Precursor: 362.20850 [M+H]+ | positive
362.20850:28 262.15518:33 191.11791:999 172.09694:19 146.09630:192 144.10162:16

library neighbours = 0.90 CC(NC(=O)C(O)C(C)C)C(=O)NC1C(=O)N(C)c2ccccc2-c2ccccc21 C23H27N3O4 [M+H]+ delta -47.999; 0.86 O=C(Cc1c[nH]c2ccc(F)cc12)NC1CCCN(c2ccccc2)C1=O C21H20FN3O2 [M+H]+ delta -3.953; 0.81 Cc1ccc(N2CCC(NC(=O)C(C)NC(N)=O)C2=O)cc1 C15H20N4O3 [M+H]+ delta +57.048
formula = C19H27N3O4
class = Carboxylic acids and derivatives / Amino acids, peptides, and analogues
smiles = CC(NC(=O)C(O)C(C)C)C(=O)NC1C(=O)N(C)CCc2ccccc21
name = Semagacestat
instrument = Orbitrap ID-X
collision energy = 15% (normalized)
